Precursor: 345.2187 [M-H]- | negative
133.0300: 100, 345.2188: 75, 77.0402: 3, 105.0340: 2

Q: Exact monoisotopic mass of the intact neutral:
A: 346.2256
Q: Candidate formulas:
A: C20H30N2O3 (+1.0 ppm), C17H31FN2O4 (-2.3 ppm), C14H31N6O2P (+3.9 ppm), C19H35ClO3 (-4.3 ppm), C13H27FN8O2 (+5.4 ppm); 18 CHNOPSFCl formulas within 10 ppm
Q: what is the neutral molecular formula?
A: C20H30N2O3
Q: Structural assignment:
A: O=C(Cc1ccccc1O)N1CCC(CCCN2CCOCC2)CC1
Q: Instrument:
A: Bruker timsTOF Pro 2
Q: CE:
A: stepped 20/40/60 eV
Q: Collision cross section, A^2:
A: 190.3
